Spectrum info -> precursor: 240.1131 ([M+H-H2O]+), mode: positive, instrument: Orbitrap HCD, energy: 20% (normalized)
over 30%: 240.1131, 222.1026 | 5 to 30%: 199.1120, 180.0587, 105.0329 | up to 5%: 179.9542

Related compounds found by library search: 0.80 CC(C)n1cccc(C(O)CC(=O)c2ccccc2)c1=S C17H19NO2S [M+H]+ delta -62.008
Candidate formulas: C14H15N3O2 (-0.1 ppm), C11H19ClF3N (+2.2 ppm), C9H16ClN7 (+3.2 ppm); 9 CHNOPSFCl formulas within 5 ppm
Which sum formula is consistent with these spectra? C14H15N3O2
Determine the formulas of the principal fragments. 199.1120 C12H13N3+
What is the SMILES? c1cccc(C(=O)Nc2cc(C3CCCO3)n[nH]2)c1
